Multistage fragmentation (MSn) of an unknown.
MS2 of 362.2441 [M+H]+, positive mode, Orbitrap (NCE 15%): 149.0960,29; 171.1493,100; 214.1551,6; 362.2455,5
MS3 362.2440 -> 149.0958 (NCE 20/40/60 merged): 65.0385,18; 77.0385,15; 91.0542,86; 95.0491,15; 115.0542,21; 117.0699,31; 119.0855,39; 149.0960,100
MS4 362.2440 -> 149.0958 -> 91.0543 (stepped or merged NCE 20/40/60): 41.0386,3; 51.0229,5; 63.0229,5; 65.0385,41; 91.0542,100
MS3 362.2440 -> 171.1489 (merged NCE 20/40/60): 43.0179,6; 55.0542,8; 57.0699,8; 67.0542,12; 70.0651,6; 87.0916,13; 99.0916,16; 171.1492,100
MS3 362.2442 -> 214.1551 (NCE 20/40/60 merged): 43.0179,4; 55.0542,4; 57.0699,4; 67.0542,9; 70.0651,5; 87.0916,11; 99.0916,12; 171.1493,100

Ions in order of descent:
C20H32N3O3+ -(C10H19N3O2)-> C10H13O+ -(C3H6O)-> C7H7+
C20H32N3O3+ -(C11H13NO2)-> C9H19N2O+
C20H32N3O3+ -(C10H12O)-> C10H20N3O2+
Formula	C20H31N3O3
Smiles	COc1ccc(C)cc1C(C)NC(=O)N1CCN(C2CCOCC2)CC1
